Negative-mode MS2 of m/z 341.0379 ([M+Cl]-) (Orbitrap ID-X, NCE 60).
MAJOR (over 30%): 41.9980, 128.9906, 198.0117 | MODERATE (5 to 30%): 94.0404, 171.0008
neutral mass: 306.0684
precursor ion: C14H12Cl2FN4O-
formula: C14H12ClFN4O
smiles: O=C(NC1CN(c2cnccn2)C1)c1cc(F)cc(Cl)c1
name: 3-chloro-5-fluoro-N-[1-(pyrazin-2-yl)azetidin-3-yl]benzamide
